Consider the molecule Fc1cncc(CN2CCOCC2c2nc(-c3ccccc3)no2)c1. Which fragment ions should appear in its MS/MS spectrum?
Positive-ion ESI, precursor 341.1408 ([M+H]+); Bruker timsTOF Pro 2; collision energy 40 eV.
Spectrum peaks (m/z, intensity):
peak_list = [(83.0295, 4), (110.0408, 100, "C6H5FN+"), (112.0564, 34, "C6H7FN+"), (131.0610, 4), (195.0934, 70, "C10H12FN2O+")]
